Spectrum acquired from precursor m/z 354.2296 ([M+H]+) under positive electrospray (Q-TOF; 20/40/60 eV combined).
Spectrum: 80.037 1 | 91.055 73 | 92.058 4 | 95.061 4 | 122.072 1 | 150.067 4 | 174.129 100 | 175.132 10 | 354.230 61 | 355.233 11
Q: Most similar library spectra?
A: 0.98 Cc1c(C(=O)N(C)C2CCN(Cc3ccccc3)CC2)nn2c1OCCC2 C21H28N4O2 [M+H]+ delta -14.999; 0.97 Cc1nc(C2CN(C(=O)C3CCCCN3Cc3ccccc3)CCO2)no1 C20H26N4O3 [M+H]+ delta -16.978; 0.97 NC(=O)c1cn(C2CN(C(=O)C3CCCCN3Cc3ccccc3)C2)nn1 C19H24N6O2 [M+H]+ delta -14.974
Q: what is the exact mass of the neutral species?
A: 353.2216
Q: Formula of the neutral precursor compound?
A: C20H27N5O
Q: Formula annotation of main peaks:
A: 174.129 C12H16N+; 150.067 C7H8N3O+; 91.055 C7H7+
Q: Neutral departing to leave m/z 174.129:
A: C8H12N4O
Q: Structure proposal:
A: CN(C)c1cnc(C(=O)N(C)C2CCCN(Cc3ccccc3)C2)cn1
